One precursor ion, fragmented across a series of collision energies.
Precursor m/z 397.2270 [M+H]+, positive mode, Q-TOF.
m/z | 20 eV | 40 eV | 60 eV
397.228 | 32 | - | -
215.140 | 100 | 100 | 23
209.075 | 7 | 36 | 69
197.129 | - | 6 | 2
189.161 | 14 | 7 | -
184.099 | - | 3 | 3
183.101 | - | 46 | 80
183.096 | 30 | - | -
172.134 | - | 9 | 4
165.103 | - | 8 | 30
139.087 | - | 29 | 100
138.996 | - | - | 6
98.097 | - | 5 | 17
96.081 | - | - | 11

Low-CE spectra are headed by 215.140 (C10H19N2O3+); high-CE spectra are headed by 139.087 (C7H11N2O+).
1. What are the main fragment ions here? 215.140 C10H19N2O3+, 209.075 C10H13N2OS+, 189.161 C9H21N2O2+, 183.096 C9H15N2S+, 165.103 C9H13N2O+, 139.087 C7H11N2O+, 98.097 C6H12N+, 96.081 C6H10N+
2. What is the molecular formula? C19H32N4O3S
3. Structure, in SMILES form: COCC(O)CN1CCC(NC(=O)Nc2nc3c(s2)CCCCCC3)CC1
